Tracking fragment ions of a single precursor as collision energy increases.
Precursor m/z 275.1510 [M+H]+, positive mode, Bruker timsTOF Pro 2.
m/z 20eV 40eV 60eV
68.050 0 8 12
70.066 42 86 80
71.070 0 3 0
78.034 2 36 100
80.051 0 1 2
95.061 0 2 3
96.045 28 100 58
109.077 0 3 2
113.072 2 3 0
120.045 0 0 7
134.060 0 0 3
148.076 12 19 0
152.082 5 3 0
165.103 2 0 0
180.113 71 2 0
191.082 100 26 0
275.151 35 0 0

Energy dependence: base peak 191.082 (C10H11N2O2+) at low CE -> 78.034 (C5H4N+) at high CE.
Annotate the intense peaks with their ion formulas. 191.082 C10H11N2O2+, 180.113 C9H14N3O+, 148.076 C9H10NO+, 96.045 C5H6NO+, 78.034 C5H4N+, 70.066 C4H8N+, 68.050 C4H6N+. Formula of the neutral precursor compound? C14H18N4O2. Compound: N-(2-cyano-2-methylethyl)-3-(pyridin-2-yloxy)pyrrolidine-1-carboxamide. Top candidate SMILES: CC(C#N)CNC(=O)N1CCC(Oc2ccccn2)C1.
